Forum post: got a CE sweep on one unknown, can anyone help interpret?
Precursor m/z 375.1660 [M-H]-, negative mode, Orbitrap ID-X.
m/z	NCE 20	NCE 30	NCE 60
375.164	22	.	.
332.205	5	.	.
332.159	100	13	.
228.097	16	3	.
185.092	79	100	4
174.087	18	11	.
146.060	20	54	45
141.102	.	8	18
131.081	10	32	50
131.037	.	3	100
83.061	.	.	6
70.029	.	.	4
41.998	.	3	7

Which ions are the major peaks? 332.159 C17H22N3O4-, 228.097 C9H14N3O4-, 185.092 C8H13N2O3-, 174.087 C6H12N3O3-, 146.060 C9H8NO-, 141.102 C7H13N2O-, 131.081 C5H11N2O2-. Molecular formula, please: C18H24N4O5. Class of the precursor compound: Organic acids and derivatives > Carboxylic acids and derivatives > Amino acids, peptides, and analogues. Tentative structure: COc1cccc2ccn(CCC(=O)NC(CCCNC(N)=O)C(=O)O)c12.
